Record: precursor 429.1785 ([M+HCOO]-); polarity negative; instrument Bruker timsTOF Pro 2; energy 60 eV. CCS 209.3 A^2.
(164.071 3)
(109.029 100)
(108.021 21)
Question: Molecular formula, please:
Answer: C20H24N4O4
Question: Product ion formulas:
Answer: 109.029 C6H5O2-
Question: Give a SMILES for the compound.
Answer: O=C(NCc1cccnc1N1CCOCC1)NCC1COc2ccccc2O1
